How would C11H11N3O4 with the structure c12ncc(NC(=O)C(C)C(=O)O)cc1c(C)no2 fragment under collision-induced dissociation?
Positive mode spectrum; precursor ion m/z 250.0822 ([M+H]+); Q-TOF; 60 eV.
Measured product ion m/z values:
strong (above 30% of base peak): 78.0347	79.0302	80.0137 [C4H2NO+]	81.0455	91.0301 [C5H3N2+]	92.0504	93.0454 [C5H5N2+]	95.0613	107.0245	119.0248 [C6H3N2O+]	120.0564 [C6H6N3+]	121.0404 [C6H5N2O+].
